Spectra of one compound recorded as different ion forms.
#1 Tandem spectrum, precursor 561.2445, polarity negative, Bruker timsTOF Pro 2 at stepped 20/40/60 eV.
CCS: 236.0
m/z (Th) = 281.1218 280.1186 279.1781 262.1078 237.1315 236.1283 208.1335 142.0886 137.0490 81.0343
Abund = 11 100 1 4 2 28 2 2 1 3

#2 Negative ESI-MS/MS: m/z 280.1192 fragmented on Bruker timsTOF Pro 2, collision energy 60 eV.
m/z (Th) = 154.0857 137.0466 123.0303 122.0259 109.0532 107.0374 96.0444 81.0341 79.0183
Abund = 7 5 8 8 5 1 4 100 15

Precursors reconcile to 281.1259 from 561.2445 as [2M-H]-, 281.1265 from 280.1192 as [M-H]-.
- What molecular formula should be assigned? C14H19NO5
- Annotate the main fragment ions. from the [M-H]- precursor, 154.0857 C8H12NO2-, 122.0259 C6H4NO2-, 109.0532 C6H7NO-, 81.0341 C5H5O-, 79.0183 C5H3O-
- Annotation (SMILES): Cc1occc1C(=O)NCC1(CC(=O)O)CCOCC1
- What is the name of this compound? 2-(4-{[(2-methylfuran-3-yl)formamido]methyl}oxan-4-yl)acetic acid
